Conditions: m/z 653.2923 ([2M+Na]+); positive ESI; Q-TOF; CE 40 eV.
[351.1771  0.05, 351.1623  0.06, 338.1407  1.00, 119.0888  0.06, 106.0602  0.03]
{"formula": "C16H21N5S", "smiles": "Cc1cc(Sc2nnc(C(C)C)n2C2CC2)nc(C2CC2)n1"}
